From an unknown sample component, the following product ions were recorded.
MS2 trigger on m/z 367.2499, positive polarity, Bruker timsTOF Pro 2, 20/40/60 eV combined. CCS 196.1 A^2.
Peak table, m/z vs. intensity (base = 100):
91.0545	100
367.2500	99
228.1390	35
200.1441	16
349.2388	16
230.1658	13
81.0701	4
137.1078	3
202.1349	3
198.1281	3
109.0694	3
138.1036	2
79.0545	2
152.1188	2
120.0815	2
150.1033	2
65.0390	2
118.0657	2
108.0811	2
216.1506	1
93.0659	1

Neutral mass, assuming [M+H]+: 367.2499 - 1.0073 = 366.2426 Da.
10 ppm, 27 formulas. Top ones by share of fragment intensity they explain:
C19H31FN4O2 -1.3 ppm, 74%
C22H30N4O +1.8 ppm, 97%
C20H35N2O2P -2.7 ppm, 65%
C15H27FN10 +6.0 ppm, 73%
C19H34N4OS -7.4 ppm, 72%
Scoring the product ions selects C22H30N4O (mass error +1.8 ppm, RDBE 10).
Annotated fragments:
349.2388 C22H29N4+, loss of water (H2O)
230.1658 C14H20N3+, loss of C8H11NO
228.1390 C15H18NO+, loss of C7H13N3
200.1441 C14H18N+, loss of C8H13N3O
91.0545 C7H7+, loss of C15H24N4O; benzyl/tropylium
Substructure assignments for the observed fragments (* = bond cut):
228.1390 *C(=O)C12CCCC1CN(Cc1ccccc1)C2
200.1441 *C12CCCC1CN(Cc1ccccc1)C2
91.0545 *Cc1ccccc1
The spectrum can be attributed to (3aS,6aS)-2-benzyl-N-(1-ethyl-3,5-dimethyl-1H-pyrazol-4-yl)-octahydrocyclopenta[c]pyrrole-3a-carboxamide, C22H30N4O, C1CCC2CN(Cc3ccccc3)CC12C(=O)Nc1c(C)nn(CC)c1C.
